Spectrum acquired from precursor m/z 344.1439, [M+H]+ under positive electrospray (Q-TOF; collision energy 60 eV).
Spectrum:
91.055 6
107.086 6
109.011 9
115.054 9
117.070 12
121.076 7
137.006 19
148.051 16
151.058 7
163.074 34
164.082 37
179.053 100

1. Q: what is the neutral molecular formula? C18H21N3O2S
2. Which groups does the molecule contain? amide, thiophene
3. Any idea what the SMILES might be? CC1CCc2sc(C(=O)N3CCc4nn(C)c(=O)cc4C3)cc2C1
